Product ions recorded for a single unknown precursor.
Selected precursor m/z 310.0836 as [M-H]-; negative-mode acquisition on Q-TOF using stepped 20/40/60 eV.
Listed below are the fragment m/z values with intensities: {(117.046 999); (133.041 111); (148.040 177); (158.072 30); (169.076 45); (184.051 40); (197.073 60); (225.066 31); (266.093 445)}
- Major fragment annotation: 266.093 C15H12N3O2-; 184.051 C10H6N3O-; 158.072 C9H8N3-
- Peak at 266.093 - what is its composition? C15H12N3O2-
- Which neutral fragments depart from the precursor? CO2 (carbon dioxide) to 266.093
- MolecularFormula: C16H13N3O4
- Which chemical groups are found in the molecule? carboxylic acid; amide; benzene ring; furan; pyrazole
- Annotated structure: Cc1occc1C(=O)Nc1ccccc1-n1ccc(C(=O)O)n1
